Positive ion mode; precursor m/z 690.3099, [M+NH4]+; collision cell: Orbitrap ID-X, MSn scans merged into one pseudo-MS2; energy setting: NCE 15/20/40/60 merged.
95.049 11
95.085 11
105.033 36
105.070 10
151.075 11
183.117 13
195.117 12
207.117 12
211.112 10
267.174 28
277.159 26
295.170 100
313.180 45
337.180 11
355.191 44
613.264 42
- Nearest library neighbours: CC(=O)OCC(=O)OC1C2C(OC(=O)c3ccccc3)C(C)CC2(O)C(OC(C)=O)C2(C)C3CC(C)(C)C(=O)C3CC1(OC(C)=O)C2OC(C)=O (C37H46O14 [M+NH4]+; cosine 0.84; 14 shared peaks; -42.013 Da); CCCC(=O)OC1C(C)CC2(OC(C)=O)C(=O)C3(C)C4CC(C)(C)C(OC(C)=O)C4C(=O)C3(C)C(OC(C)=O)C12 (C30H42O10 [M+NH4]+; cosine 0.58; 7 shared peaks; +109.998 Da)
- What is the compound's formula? C35H44O13
- Substructure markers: 105.033 = benzoyl
- What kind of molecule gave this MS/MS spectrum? Lipids and lipid-like molecules > Prenol lipids > Diterpenoids
- Classification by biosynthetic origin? Terpenoids / Diterpenoids
- What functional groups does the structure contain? ester, ketone, alcohol, benzene ring
- Putative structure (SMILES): CC(=O)OC1C2(O)CC(C)C(OC(=O)c3ccccc3)C2C(OC(=O)CO)C2(OC(C)=O)CC3C(=O)C(C)(C)CC3C1(C)C2OC(C)=O
- Family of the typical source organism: Euphorbiaceae
